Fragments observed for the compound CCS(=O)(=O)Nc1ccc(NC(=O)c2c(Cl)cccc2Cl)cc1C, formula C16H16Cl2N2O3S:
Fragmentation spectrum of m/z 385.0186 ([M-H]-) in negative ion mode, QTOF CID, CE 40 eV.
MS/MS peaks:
93.0024 (100, C2H5O2S-), 220.0643 (95, C14H8N2O-), 255.0329 (83, C14H8ClN2O-), 63.9634 (26, O2S-), 385.0170 (16, C16H15Cl2N2O3S-), 241.0187 (11), 256.0456 (8), 241.0157 (5), 257.0355 (4), 239.0505 (3, C10H11N2O3S-), 193.0733 (3), 221.0738 (3), 219.0575 (3), 147.0566 (3, C8H7N2O-), 219.0604 (2)
